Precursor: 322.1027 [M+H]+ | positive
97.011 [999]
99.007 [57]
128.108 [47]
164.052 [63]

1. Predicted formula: C15H16FN3O2S
2. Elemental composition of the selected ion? C15H17FN3O2S+
3. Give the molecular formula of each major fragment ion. 164.052 C9H7FNO+, 97.011 C5H5S+
4. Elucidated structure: Cc1c(F)cc(C(N)=O)cc1NCC(=O)NCc1cccs1
5. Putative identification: 3-fluoro-4-methyl-5-[({[(thiophen-2-yl)methyl]carbamoyl}methyl)amino]benzamide
6. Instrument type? Bruker timsTOF Pro 2
7. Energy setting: 20/40/60 eV combined
8. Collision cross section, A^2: 174.9
